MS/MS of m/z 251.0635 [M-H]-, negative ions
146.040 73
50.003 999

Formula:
C12H10F2N2O2
Molecular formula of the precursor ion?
C12H9F2N2O2-
Proposed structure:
Cc1nn(-c2ccccc2)c(C(F)F)c1C(=O)O
MS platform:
Orbitrap ID-X
Collision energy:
NCE 60%
